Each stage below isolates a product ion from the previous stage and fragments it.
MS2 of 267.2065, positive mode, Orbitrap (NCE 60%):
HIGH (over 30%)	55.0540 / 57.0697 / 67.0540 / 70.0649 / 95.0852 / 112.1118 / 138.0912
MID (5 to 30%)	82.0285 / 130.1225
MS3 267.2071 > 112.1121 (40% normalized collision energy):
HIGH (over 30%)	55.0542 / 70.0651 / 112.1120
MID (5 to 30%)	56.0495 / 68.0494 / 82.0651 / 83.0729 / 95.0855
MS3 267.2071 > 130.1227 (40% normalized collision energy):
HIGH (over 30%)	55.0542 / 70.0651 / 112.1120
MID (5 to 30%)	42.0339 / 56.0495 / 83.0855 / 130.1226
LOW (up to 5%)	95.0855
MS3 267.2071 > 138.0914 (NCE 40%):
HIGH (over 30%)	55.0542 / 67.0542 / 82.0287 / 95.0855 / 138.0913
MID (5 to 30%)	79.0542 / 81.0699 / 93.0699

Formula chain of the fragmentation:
C15H27N2O2+ -(C8H13NO2)-> C7H14N+
C15H27N2O2+ -(C8H11NO)-> C7H16NO+
C15H27N2O2+ -(C7H15NO)-> C8H12NO+
Q: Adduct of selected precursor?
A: [M+H]+
Q: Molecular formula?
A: C15H26N2O2
Q: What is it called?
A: N-[(cyclohex-1-en-1-yl)methyl]-4-hydroxy-3,3-dimethylpiperidine-1-carboxamide
Q: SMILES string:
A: CC1(C)CN(C(=O)NCC2=CCCCC2)CCC1O
